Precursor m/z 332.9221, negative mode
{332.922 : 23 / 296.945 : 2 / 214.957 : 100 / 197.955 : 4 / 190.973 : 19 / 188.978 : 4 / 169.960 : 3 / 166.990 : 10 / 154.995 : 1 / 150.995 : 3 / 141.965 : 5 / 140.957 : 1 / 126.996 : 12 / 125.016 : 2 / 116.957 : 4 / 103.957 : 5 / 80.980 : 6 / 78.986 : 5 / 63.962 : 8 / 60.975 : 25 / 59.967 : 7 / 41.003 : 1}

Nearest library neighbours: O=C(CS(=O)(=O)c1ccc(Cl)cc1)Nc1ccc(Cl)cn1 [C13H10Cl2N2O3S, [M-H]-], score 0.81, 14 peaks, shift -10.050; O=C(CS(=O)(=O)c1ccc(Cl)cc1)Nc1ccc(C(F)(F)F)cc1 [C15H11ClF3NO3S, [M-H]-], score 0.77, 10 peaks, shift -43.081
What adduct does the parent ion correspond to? [M-H]-
Neutral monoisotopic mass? 333.9292
Anyone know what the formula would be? C12H8Cl2O3S2
Which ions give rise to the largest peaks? 214.957 C8H4ClO3S-, 197.955 C8H3ClO2S-, 141.965 C6H3ClS-, 103.957 C2O3S-, 78.986 CH3O2S-, 63.962 O2S-, 60.975 CHOS-, 59.967 COS-
Library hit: 2-[(4-chlorophenyl)sulfonyl]-1-(5-chloro-2-thienyl)ethanone
SMILES: O=C(CS(=O)(=O)c1ccc(Cl)cc1)c1ccc(Cl)s1
Instrument: Orbitrap ID-X, MSn scans merged into one pseudo-MS2
CE: merged NCE 20/40/45/60
